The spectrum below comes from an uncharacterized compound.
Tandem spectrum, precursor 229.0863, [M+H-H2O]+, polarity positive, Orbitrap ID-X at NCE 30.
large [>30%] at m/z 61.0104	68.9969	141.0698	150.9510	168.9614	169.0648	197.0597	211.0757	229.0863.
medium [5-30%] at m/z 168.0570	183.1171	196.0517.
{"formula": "C14H14O4", "groups": "lactone, alcohol, methoxy, benzene ring", "smiles": "COC1=CC(=O)OC(C=Cc2ccccc2)C1O", "name": "(2S,3S)-3-hydroxy-4-methoxy-2-[(E)-2-phenylethenyl]-2,3-dihydropyran-6-one"}
